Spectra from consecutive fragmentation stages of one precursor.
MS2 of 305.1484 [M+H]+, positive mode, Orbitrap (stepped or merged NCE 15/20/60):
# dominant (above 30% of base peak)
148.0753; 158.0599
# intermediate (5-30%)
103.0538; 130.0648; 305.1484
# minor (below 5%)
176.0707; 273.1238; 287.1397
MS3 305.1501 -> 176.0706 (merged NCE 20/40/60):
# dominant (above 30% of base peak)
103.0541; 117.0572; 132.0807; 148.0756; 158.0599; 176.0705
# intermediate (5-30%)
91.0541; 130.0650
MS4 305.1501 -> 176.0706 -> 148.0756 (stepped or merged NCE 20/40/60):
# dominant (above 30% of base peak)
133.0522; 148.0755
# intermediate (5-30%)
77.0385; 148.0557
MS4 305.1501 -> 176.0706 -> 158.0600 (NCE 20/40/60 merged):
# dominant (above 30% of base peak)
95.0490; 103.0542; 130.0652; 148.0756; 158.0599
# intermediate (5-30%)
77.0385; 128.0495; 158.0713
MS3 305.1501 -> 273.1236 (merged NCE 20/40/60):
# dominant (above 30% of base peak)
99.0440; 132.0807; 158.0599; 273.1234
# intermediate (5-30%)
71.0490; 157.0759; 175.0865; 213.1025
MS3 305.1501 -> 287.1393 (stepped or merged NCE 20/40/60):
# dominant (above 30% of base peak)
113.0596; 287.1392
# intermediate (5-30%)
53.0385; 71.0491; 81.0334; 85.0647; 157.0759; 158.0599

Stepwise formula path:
C16H21N2O4+ -(CH4O)-> C15H17N2O3+
C16H21N2O4+ -(H2O)-> C16H19N2O3+
1. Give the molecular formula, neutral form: C16H20N2O4
2. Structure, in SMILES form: COCC(C)(CC(=O)O)NC(=O)c1cccc2c1ccn2C
